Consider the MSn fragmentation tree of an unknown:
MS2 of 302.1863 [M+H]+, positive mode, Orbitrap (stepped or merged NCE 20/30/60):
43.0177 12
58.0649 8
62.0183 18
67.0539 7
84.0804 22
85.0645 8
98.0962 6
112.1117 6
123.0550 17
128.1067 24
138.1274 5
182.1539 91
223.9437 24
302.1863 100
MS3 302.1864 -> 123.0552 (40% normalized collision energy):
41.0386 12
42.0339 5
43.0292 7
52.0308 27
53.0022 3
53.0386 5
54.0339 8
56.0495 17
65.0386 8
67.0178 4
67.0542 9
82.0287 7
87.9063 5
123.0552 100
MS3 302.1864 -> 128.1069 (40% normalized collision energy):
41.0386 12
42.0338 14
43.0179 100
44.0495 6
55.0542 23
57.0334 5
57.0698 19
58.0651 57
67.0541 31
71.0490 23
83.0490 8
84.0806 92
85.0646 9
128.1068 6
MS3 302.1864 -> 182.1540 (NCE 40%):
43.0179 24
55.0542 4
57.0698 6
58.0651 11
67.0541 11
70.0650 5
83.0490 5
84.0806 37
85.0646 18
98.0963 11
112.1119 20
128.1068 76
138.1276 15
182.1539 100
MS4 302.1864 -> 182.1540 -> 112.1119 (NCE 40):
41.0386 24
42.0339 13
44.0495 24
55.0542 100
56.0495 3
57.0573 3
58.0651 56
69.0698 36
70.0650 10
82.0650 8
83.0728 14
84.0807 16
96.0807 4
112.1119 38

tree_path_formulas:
C17H24N3O2+ -(C10H10N2O)-> C7H14NO+
C17H24N3O2+ -(C6H4N2O)-> C11H20NO+ -(C4H6O)-> C7H14N+
FORMULA: C17H23N3O2
SMILES: N#Cc1ccnc(OCC2CCCN(CC3CCCO3)C2)c1
